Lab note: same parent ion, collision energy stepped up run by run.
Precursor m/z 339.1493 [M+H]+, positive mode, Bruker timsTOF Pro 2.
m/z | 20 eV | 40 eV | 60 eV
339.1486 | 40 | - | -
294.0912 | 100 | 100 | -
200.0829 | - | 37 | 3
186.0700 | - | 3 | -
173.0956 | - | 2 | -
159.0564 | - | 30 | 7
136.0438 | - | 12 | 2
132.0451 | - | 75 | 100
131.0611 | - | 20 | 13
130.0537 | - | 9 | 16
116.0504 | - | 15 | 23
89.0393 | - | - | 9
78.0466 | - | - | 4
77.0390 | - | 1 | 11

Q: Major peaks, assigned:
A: 294.0912 C13H16N3O3S+; 200.0829 C11H10N3O+; 159.0564 C9H7N2O+; 136.0438 C4H10NO2S+; 131.0611 C8H7N2+; 130.0537 C8H6N2+; 116.0504 C8H6N+; 77.0390 C6H5+
Q: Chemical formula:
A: C15H22N4O3S
Q: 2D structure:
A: CCS(=O)(=O)NC(C)c1nc(-c2ccc(CN(C)C)cc2)no1
Q: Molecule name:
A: N-[1-(3-{4-[(dimethylamino)methyl]phenyl}-1,2,4-oxadiazol-5-yl)ethyl]ethane-1-sulfonamide
